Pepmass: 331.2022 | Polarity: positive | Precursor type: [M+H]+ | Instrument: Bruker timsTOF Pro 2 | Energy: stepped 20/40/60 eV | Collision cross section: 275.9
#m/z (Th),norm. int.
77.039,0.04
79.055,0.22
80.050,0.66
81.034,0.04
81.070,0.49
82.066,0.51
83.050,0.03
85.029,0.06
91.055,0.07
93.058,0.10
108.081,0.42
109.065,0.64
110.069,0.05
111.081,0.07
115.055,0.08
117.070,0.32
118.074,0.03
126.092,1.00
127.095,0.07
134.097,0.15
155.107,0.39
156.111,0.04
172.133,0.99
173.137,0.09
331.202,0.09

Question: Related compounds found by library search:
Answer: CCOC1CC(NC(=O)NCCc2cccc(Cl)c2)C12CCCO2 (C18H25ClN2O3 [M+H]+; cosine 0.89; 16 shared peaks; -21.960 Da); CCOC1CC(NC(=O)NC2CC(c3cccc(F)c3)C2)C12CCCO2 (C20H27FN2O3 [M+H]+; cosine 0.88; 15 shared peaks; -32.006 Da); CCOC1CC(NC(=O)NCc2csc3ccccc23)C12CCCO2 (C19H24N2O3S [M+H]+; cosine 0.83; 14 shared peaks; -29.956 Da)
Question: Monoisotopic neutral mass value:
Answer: 330.1943
Question: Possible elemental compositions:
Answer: C19H26N2O3 (+1.8 ppm), C9H24F2N8O3 (+3.0 ppm), C16H30N2O3S (-8.5 ppm), C16H27F5O (-9.9 ppm); 26 CHNOPSFCl formulas within 10 ppm
Question: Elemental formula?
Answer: C19H26N2O3
Question: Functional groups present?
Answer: urea; benzene ring
Question: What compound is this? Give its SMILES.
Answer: CCOC1CC(NC(=O)NC2Cc3ccccc3C2)C12CCCO2
Question: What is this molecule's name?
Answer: 1-(2,3-dihydro-1H-inden-2-yl)-3-{3-ethoxy-5-oxaspiro[3.4]octan-1-yl}urea
